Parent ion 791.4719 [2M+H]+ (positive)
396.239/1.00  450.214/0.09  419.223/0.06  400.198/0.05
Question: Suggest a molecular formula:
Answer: C22H29N5O2
Question: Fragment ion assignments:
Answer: 396.239 C22H30N5O2+
Question: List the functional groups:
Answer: amide, benzene ring, pyrrolidine
Question: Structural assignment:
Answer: O=C(NCCc1nnc2n1CCCCC2)C1CCCN1C(=O)Cc1ccccc1
Question: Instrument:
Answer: Bruker timsTOF Pro 2
Question: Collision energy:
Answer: 40 eV
Question: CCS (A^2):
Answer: 262.7
